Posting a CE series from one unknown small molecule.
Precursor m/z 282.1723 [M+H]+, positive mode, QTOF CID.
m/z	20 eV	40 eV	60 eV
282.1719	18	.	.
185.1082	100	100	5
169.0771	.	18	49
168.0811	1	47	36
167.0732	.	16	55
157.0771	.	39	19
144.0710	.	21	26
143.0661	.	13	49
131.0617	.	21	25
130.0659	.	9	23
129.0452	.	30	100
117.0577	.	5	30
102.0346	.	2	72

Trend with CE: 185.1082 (C12H13N2+) dominant early, 129.0452 (C8H5N2+) dominant late.
FRAGMENTS: 185.1082 C12H13N2+; 169.0771 C11H9N2+; 168.0811 C12H10N+; 167.0732 C12H9N+; 157.0771 C10H9N2+; 131.0617 C8H7N2+; 130.0659 C9H8N+; 129.0452 C8H5N2+
FORMULA: C16H19N5
SMILES: C(NC1CCCN(c2ccccc2C#N)C1)c1cc[nH]n1
